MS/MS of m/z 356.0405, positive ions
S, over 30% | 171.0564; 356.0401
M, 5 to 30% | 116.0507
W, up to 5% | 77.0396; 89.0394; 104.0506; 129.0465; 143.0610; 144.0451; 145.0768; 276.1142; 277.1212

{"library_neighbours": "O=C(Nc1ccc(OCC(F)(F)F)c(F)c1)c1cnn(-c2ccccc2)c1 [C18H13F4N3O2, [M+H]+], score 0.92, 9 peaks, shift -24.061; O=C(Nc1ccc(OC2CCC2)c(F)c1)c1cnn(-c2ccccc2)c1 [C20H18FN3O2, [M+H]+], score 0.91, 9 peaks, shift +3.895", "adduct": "[M+H]+", "neutral_mass": "355.0320", "formula": "C17H14BrN3O", "diagnostic_ions": "77.0396 = phenyl", "groups": "amide, benzene ring, pyrazole, aryl bromide", "smiles": "Cc1ccc(NC(=O)c2cnn(-c3ccccc3)c2)c(Br)c1", "instrument": "Bruker timsTOF Pro 2", "collision_energy": "20/40/60 eV combined"}
